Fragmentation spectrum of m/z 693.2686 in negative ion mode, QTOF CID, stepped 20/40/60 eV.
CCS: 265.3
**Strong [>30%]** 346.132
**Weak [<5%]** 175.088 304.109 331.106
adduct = [2M-H]-
formula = C19H17N5O2
fragments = 346.132 C19H16N5O2-
name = 3,3-dimethyl-2-oxo-N-[4-(1H-1,2,4-triazol-1-yl)phenyl]-2,3-dihydro-1H-indole-5-carboxamide
smiles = CC1(C)C(=O)Nc2ccc(C(=O)Nc3ccc(-n4cncn4)cc3)cc21
